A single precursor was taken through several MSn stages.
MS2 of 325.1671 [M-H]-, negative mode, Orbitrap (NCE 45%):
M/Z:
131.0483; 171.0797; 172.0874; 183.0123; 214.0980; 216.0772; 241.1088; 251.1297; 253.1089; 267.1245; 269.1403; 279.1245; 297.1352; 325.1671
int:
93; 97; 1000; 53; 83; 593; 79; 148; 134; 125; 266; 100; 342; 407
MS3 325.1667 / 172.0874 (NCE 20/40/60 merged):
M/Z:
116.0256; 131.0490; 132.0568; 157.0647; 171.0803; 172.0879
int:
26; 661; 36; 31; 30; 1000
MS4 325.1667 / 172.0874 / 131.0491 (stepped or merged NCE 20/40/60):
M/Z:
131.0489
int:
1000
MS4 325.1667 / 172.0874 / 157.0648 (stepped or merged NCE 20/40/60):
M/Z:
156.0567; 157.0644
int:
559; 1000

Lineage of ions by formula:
C18H21N4O2-, minus C8H11NO2 gives C10H10N3-, minus C3H5 gives C7H5N3-
C18H21N4O2-, minus C8H11NO2 gives C10H10N3-, minus CH3 gives C9H7N3-
FORMULA: C18H22N4O2
SMILES: O=C(c1ccnc2nc(CC3CC3)[nH]c12)N1CCOCC12CCC2
